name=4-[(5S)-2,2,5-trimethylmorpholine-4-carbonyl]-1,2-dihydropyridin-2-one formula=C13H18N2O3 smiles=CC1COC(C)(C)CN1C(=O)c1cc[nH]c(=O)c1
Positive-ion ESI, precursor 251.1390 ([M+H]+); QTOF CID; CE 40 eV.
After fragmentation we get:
78.0344 36 C5H4N+
94.0291 23 C5H4NO+
95.0374 30 C5H5NO+
96.0450 100 C5H6NO+
98.0609 18 C5H8NO+
122.0244 30 C6H4NO2+
124.0399 28 C6H6NO2+
251.1398 49 C13H19N2O3+
CCS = 162.6
